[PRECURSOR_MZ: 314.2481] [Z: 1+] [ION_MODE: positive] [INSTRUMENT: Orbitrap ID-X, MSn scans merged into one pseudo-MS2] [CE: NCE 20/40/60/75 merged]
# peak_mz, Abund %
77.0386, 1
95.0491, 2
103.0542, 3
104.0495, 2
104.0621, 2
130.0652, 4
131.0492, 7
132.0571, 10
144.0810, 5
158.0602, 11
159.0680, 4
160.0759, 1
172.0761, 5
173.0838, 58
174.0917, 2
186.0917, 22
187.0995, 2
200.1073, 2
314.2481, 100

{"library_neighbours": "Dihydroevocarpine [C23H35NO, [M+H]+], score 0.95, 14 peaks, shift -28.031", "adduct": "[M+H]+", "neutral_mass": "313.2406", "formula": "C21H31NO", "precursor_ion": "C21H32NO+", "class": "Quinolones and derivatives", "smiles": "CCCCCCCCCCCc1cc(=O)c2ccccc2n1C", "name": "1-Methyl-2-undecylquinolin-4(1H)-one"}
